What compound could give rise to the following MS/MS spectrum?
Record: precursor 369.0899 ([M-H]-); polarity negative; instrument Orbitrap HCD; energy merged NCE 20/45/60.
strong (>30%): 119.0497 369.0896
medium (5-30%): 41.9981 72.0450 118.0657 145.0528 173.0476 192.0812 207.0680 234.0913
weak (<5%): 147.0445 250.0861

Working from [M-H]-: M = 369.0899 + 1.0073 = 370.0972 Da.
Taking C19H18N2O4S from the 70 candidates at 5 ppm (-4.2 ppm error, RDBE 12).
Product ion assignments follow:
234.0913 C16H12NO-, loss of C3H5NO3S
192.0812 C14H10N-, loss of C5H7NO4S
145.0528 C9H7NO-, loss of C10H10NO3S
118.0657 C8H8N-, loss of C11H9NO4S
72.0450 C3H6NO-, loss of C16H11NO3S
41.9981 CNO-, loss of C18H17NO3S; cyanate
Class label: Benzenoids > Benzene and substituted derivatives > Benzenesulfonamides
Solution: Parecoxib (C19H18N2O4S), SMILES CCC(=O)NS(=O)(=O)c1ccc(-c2c(-c3ccccc3)noc2C)cc1.
